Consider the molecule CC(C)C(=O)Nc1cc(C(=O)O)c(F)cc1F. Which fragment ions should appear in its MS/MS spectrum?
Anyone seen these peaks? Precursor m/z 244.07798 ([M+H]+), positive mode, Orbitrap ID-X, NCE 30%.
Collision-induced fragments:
peak;Ion m/z;INTENSITY;ion
1;41.03866;11;C3H5+
2;43.05430;18;C3H7+
3;130.04643;4;C6H6F2N+
4;156.02563;25;C7H4F2NO+
5;178.06641;4;C10H9FNO+
6;206.06145;8;C11H9FNO2+
7;226.06757;100;C11H10F2NO2+
